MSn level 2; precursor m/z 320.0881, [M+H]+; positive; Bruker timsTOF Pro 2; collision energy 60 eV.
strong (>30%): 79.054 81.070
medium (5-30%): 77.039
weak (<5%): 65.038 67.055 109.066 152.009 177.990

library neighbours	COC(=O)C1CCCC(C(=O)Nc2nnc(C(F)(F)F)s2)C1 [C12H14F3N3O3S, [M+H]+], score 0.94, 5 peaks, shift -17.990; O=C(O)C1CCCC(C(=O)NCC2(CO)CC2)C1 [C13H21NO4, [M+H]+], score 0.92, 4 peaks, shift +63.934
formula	C12H15F2N3O3S
smiles	COC(=O)C1CCCC(C(=O)Nc2nnc(C(F)F)s2)C1
name	methyl 3-{[5-(difluoromethyl)-1,3,4-thiadiazol-2-yl]carbamoyl}cyclohexane-1-carboxylate
